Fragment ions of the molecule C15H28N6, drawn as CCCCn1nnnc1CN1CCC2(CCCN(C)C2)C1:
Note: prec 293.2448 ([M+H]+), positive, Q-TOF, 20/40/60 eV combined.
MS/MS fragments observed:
peak | m/z | intensità | assegnazione
--- | --- | --- | ---
1 | 124.113 | 100 | C8H14N+
2 | 167.155 | 93 | C10H19N2+
3 | 293.246 | 25 | C15H29N6+
4 | 122.097 | 9 | C8H12N+
5 | 96.081 | 8 | C6H10N+
6 | 94.066 | 8 | C6H8N+
7 | 110.097 | 5 | C7H12N+
8 | 81.058 | 2 | C5H7N+
CCS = 172.9
